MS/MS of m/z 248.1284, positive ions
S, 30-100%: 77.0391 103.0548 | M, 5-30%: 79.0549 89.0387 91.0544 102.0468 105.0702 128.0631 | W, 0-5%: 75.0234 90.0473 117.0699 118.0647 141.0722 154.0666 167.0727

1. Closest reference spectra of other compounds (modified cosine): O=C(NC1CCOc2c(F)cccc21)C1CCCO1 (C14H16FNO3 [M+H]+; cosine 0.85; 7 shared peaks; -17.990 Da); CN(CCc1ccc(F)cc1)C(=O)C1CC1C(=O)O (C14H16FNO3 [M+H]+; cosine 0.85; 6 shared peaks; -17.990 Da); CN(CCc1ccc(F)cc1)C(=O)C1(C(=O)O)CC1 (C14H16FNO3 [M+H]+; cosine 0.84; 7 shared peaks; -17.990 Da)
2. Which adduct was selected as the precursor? [M+H]+
3. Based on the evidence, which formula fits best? C14H17NO3
4. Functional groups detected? carboxylic acid; amide; benzene ring
5. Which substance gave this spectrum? 3-{2-[(2-methylcyclopropyl)formamido]ethyl}benzoic acid
6. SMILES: CC1CC1C(=O)NCCc1cccc(C(=O)O)c1
7. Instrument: Bruker timsTOF Pro 2
8. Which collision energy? 60 eV
9. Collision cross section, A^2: 221.9
